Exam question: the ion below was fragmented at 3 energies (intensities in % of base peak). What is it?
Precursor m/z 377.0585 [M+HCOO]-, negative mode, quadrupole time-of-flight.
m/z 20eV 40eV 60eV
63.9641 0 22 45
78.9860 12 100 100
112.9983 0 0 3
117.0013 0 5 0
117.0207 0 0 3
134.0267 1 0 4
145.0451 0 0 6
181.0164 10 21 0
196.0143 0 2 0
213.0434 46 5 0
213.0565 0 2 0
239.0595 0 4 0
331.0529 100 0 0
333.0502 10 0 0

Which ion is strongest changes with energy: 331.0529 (C13H16ClN2O4S-) at the low end, 78.9860 (CH3O2S-) at the high end.
Fragments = 331.0529 C13H16ClN2O4S-, 213.0434 C9H10ClN2O2-, 181.0164 C8H6ClN2O-, 78.9860 CH3O2S-, 63.9641 O2S-
Formula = C13H17ClN2O4S
Smiles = C1C(NC(=O)NCc2cc(Cl)ccc2OC)CCS1(=O)=O
Name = 1-[(5-chloro-2-methoxyphenyl)methyl]-3-(1,1-dioxo-1lambda6-thiolan-3-yl)urea
